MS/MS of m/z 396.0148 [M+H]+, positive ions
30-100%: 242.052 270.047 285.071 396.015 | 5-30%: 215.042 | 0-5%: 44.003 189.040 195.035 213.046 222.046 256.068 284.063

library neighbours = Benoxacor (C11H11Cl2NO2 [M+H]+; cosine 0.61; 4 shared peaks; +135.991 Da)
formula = C16H12BrF2N3O2
fragments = 285.071 C15H9F2N3O+, 284.063 C15H8F2N3O+, 270.047 C14H6F2N3O+, 256.068 C14H8F2N3+
smiles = COC(=O)c1cc2c(ncn2C)c(F)c1Nc1ccc(Br)cc1F
instrument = Orbitrap ID-X, MSn scans merged into one pseudo-MS2
collision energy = stepped or merged NCE 20/40/60
